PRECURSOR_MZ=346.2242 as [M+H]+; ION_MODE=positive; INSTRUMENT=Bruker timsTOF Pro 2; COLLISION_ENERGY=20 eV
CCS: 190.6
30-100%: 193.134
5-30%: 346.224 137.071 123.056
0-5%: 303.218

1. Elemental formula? C18H27N5O2
2. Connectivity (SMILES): CCc1c(C(=O)NCc2cc3n(n2)CCCO3)cnn1C(CC)CC
